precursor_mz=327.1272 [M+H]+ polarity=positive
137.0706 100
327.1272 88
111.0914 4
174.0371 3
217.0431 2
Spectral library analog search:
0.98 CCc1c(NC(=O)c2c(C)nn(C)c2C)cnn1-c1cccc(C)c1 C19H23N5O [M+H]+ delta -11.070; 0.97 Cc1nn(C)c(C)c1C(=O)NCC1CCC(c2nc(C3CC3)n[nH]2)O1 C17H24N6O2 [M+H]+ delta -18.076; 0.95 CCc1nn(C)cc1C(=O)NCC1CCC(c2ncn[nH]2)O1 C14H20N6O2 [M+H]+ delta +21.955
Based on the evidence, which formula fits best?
C17H18N4OS
Identify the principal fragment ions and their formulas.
174.0371 C10H8NS+; 137.0706 C7H9N2O+; 111.0914 C6H11N2+
How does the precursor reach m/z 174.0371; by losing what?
C7H11N3O
Elucidated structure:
Cc1nn(C)c(C)c1C(=O)NCc1cncc(-c2cccs2)c1
Which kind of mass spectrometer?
Orbitrap ID-X
CE:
merged NCE 20/45/60
